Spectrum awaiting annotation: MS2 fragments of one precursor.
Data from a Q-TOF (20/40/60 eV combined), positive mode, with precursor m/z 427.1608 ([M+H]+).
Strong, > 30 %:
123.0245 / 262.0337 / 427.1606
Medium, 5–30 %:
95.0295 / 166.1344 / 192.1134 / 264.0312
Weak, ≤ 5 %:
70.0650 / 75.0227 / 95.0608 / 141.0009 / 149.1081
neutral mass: 426.1526
precursor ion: C22H24FN4O2S+
fragments: 262.0337 C13H9FNO2S+; 192.1134 C10H14N3O+; 166.1344 C9H16N3+; 123.0245 C7H4FO+; 95.0295 C6H4F+
formula: C22H23FN4O2S
rdbe: 13
groups: amide; benzene ring; piperidine; thiophene; pyrazole; aryl fluoride
smiles: c1(NC(=O)c2cccc(F)c2)cc(C)c(C(=O)N2CCCC(c3ccnn3C)C2)s1
